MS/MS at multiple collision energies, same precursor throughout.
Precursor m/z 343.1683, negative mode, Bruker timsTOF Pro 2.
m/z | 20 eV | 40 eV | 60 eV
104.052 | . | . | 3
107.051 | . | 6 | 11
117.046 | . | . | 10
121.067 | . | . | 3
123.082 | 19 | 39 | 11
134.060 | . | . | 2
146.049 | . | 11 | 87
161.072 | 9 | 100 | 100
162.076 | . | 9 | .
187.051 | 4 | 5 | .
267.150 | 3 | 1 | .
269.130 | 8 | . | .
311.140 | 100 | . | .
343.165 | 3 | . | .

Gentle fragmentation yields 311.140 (C18H19N2O3-) as the main ion, while stronger fragmentation makes 161.072 (C9H9N2O-) the main ion.
- Which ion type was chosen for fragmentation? [M-H]-
- Elemental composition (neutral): C19H24N2O4
- 2D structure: COC(=O)CC1(CC(=O)Nc2cccc3c2CN(C)C3=O)CCCC1
